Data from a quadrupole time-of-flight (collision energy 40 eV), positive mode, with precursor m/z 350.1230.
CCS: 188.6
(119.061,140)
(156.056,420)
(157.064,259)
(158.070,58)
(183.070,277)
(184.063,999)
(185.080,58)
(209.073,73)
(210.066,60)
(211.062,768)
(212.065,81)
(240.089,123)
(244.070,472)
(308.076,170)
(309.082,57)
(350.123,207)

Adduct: [M+H]+
Neutral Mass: 349.1150
Formula: C16H14F3N5O
Precursor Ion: C16H15F3N5O+
Fragments: 308.076 C13H9F3N5O+; 240.089 C12H10N5O+; 211.062 C11H7N4O+; 157.064 C11H9O+
Smiles: C=CCN(CC(F)(F)F)C(=O)c1ccc(-n2ncc(C#N)c2N)cc1
